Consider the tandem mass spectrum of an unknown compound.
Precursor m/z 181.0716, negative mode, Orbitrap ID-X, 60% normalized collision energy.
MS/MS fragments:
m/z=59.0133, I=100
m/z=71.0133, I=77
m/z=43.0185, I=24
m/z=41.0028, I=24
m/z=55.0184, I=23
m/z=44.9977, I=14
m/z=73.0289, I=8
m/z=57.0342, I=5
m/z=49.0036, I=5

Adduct [M-H]- -> M = 181.0716 + 1.0073 = 182.0789 Da
At 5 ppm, C6H14O6 stands as the lone formula (error -0.9 ppm, RDBE 0).
Main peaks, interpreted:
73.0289 C3H5O2-, loss of C3H8O4
71.0133 C3H3O2-, loss of C3H10O4
59.0133 C2H3O2-, loss of C4H10O4
57.0342 C3H5O-, loss of C3H8O5
55.0184 C3H3O-, loss of C3H10O5
43.0185 C2H3O-, loss of C4H10O5
41.0028 C2HO-, loss of C4H12O5
Formula C6H14O6 - structure OC(C(O)CO)C(O)C(O)CO.
Origin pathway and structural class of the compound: Carbohydrates / Saccharides / Monosaccharides
